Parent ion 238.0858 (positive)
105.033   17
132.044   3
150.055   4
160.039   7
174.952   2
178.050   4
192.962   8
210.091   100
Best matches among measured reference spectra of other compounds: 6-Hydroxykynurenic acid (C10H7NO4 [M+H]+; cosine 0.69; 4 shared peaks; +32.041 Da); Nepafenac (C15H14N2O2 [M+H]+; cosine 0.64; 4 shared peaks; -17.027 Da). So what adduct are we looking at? [M+H-H2O]+. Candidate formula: C15H13NO3. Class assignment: Benzophenones. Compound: Amfenac. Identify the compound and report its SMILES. Nc1c(CC(=O)O)cccc1C(=O)c1ccccc1. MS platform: Orbitrap ID-X. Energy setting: NCE 30.
